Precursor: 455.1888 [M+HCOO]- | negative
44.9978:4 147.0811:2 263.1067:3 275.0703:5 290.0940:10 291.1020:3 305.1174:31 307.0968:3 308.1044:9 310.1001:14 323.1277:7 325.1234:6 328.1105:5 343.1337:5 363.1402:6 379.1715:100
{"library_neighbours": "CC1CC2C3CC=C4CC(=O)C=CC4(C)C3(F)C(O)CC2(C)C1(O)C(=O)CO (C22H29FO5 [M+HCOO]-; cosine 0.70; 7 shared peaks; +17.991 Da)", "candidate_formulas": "C22H28F2O5 (+0.3 ppm), C14H30ClF3N4O4 (-0.4 ppm), C19H29F3O6 (-2.5 ppm), C15H26ClF3N8 (-3.7 ppm), C18H30N6OS2 (-4.0 ppm); 56 CHNOPSFCl formulas within 5 ppm", "formula": "C22H28F2O5", "smiles": "CC1CC2C3CC(F)C4=CC(=O)C=CC4(C)C3(F)C(O)CC2(C)C1(O)C(=O)CO", "instrument": "Orbitrap ID-X", "collision_energy": "stepped or merged NCE 20/30/60"}
